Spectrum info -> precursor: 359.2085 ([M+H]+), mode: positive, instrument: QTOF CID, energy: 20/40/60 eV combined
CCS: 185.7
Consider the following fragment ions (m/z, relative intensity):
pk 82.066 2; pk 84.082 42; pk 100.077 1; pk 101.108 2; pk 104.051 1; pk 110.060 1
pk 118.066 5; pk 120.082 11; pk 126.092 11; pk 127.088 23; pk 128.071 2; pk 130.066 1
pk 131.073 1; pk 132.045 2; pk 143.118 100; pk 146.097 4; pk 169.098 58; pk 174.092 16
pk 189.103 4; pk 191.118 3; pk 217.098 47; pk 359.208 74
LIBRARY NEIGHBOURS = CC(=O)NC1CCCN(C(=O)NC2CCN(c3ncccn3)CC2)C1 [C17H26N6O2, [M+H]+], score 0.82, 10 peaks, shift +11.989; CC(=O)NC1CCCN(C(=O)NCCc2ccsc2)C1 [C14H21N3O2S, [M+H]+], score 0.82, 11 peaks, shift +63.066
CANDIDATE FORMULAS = C19H26N4O3 (+2.0 ppm), C17H31N2O4P (-2.6 ppm), C14H32FN2O5P (-5.8 ppm), C24H26N2O (-9.2 ppm); 44 CHNOPSFCl formulas within 10 ppm
FORMULA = C19H26N4O3
NAME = 3-acetamido-N-(5-methyl-2-oxo-1-phenylpyrrolidin-3-yl)piperidine-1-carboxamide
SMILES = CC(=O)NC1CCCN(C(=O)NC2CC(C)N(c3ccccc3)C2=O)C1
